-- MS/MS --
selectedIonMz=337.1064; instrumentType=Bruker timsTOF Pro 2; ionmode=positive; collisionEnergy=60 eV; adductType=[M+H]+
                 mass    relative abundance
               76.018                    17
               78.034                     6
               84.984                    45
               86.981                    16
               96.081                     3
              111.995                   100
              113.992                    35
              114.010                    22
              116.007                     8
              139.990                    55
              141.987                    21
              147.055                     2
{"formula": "C15H17ClN4O3", "smiles": "Cc1noc(CC2(O)CCCN(C(=O)c3ccncc3Cl)C2)n1", "name": "1-(3-chloropyridine-4-carbonyl)-3-[(3-methyl-1,2,4-oxadiazol-5-yl)methyl]piperidin-3-ol"}
